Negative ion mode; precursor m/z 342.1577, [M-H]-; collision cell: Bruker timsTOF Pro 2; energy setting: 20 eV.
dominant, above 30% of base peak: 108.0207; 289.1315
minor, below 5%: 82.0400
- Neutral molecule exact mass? 343.1644
- Which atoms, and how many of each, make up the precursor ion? C17H20N5O3-
- Write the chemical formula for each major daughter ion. 289.1315 C14H17N4O3-; 108.0207 C4H2N3O-; 82.0400 C3H4N3-
- Formula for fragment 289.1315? C14H17N4O3-
- what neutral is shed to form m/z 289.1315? C3H3N
- What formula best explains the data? C17H21N5O3
- What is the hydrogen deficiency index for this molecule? 10
- Which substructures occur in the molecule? alcohol; methoxy; nitrile; urea; benzene ring; pyrazole
- Compound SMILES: COc1ccccc1CN(CCO)C(=O)Nc1ccn(CCC#N)n1
